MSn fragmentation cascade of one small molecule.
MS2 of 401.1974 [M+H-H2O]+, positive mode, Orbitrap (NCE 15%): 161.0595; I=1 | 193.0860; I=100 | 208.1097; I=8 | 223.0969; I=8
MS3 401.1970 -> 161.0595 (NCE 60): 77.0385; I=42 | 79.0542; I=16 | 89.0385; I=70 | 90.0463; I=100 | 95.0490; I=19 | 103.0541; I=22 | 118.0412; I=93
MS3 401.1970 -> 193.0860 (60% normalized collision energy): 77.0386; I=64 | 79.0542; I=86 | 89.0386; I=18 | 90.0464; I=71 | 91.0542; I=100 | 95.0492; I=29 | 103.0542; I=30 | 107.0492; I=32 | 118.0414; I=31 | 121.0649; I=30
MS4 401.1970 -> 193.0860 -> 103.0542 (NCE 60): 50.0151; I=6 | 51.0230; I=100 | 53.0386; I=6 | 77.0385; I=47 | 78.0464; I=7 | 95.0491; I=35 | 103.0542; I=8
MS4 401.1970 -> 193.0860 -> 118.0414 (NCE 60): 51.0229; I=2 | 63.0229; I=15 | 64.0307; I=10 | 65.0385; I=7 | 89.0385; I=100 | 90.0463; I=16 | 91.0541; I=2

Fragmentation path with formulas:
C23H29O6+ -(C13H20O4)-> C10H9O2+
C23H29O6+ -(C12H16O3)-> C11H13O3+ -(C3H6O3)-> C8H7+
C23H29O6+ -(C12H16O3)-> C11H13O3+ -(C3H7O2)-> C8H6O+
{"formula": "C23H30O7", "np_class": "Shikimates and Phenylpropanoids > Lignans > Neolignans", "smiles": "C=CCc1cc(OC)c(OC(C)C(O)c2cc(OC)c(OC)c(OC)c2)c(OC)c1", "name": "2-(4-Allyl-2,6-dimethoxyphenoxy)-1-(3,4,5-trimethoxyphenyl)-1-propanol"}
